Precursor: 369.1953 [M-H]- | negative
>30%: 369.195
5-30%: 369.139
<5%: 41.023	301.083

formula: C18H23FN8
instrument: Orbitrap ID-X
collision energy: NCE 20%
